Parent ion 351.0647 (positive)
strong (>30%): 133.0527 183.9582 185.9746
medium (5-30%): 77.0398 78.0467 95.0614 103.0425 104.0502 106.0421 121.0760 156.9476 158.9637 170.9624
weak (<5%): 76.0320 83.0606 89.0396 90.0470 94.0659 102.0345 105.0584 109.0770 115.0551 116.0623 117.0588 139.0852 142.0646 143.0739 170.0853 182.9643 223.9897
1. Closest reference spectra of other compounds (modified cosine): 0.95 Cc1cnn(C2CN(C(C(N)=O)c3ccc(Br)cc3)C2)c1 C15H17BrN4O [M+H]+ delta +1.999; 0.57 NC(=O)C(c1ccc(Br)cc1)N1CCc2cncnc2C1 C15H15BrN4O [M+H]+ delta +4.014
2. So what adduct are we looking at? [M+H]+
3. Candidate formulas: C17H16Cl2N2O2 (-4.2 ppm), C21H15FS2 (-7.1 ppm), C14H15N4O3PS (-8.1 ppm), C13H9ClF2N8 (-9.3 ppm); 133 CHNOPSFCl formulas within 10 ppm
4. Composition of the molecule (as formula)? C17H16Cl2N2O2
5. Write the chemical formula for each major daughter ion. 158.9637 C6H3Cl2N+; 143.0739 C10H9N+; 116.0623 C9H8+; 115.0551 C9H7+; 78.0467 C6H6+; 77.0398 C6H5+
6. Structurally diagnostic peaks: 77.0398 = phenyl
7. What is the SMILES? CC(CNC(=O)C(=O)Nc1cc(Cl)cc(Cl)c1)c1ccccc1
8. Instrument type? Bruker timsTOF Pro 2
9. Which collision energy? 60 eV
